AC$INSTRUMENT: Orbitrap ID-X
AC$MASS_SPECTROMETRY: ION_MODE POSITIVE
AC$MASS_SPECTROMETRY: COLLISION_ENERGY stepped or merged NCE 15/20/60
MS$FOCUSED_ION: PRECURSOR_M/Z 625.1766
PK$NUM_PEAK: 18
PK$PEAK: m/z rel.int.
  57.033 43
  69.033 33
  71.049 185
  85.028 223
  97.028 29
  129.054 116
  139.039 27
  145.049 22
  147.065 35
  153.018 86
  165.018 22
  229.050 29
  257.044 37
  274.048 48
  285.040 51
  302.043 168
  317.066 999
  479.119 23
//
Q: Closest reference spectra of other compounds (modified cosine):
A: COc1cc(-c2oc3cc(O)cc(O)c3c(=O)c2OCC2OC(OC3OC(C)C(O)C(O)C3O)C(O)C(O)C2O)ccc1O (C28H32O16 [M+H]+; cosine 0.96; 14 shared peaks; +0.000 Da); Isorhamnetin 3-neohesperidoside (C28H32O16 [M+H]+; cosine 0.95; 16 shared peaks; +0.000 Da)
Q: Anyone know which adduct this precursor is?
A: [M+H]+
Q: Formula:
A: C28H32O16
Q: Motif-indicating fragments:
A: 153.018 = flavonoid A-ring RDA ion (1,3A+)
Q: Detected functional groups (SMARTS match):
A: phenol, alcohol, methoxy, glycoside, benzene ring
Q: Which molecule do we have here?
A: Narcissoside
Q: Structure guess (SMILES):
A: COc1cc(-c2oc3cc(O)cc(O)c3c(=O)c2OC2OC(COC3OC(C)C(O)C(O)C3O)C(O)C(O)C2O)ccc1O
Q: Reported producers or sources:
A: Calendula officinalis, Ginkgo biloba, Artemisia capillaris, Nitraria retusa, among others
